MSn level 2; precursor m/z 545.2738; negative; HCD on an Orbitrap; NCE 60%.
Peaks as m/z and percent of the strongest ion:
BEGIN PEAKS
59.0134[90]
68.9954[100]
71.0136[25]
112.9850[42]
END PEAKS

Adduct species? [M+Cl]-
Provide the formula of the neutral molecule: C24H46O11
What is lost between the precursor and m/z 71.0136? C21H43ClO9
Sum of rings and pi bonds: 2
Any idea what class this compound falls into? Fatty Acyls / Fatty acyl glycosides
Elucidated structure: CCCCCCCCCCCCOC1OC(CO)C(OC2OC(CO)C(O)C(O)C2O)C(O)C1O
